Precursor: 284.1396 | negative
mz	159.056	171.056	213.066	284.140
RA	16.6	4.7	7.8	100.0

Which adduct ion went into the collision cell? [M-H]-. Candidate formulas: C11H20ClN7 (0.0 ppm), C13H23ClF3N (-0.8 ppm), C16H19N3O2 (-3.0 ppm), C8H21ClFN7O (-4.0 ppm); 10 CHNOPSFCl formulas within 5 ppm. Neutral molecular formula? C16H19N3O2. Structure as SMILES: CC1CC1NC(=O)CCCc1nc2ccccc2c(=O)[nH]1. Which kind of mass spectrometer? Orbitrap ID-X. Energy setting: NCE 20.
